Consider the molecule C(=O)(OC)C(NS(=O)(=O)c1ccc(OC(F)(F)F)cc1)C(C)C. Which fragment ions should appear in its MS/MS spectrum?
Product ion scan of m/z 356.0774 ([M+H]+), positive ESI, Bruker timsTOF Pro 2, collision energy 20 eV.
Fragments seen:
>30% | 296.057
5-30% | 224.983,298.053
